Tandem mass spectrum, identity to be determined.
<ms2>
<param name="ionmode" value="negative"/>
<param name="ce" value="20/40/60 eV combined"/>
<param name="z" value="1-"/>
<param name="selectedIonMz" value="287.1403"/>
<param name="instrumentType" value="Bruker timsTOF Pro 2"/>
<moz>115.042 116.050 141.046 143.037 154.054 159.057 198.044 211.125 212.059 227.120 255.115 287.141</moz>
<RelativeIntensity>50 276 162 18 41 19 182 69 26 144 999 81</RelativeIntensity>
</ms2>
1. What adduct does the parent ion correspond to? [M-H]-
2. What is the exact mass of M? 288.1474
3. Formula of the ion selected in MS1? C16H19N2O3-
4. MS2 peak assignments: 255.115 C15H15N2O2-, 198.044 C11H6N2O2-, 116.050 C8H6N-
5. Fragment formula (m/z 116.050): C8H6N-
6. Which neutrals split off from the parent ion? CH4O (methanol) to 255.115
7. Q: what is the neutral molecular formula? C16H20N2O3
8. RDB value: 8
9. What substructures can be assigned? ester; amide; methoxy; benzene ring; indole
10. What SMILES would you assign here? COC(=O)C(CC(C)C)NC(=O)c1cc2ccccc2[nH]1
